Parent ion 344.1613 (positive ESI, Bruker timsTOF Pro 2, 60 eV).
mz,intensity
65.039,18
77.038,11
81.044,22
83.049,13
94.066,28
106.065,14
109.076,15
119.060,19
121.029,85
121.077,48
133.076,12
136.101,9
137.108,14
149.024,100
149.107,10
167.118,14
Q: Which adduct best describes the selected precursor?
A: [M+H]+
Q: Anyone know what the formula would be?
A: C18H21N3O4
Q: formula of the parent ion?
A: C18H22N3O4+
Q: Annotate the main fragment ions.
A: 149.024 C8H5O3+; 121.077 C7H9N2+; 121.029 C7H5O2+
Q: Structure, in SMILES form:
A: CCn1nccc1C1OCCC1CNC(=O)c1cccc(C(=O)O)c1
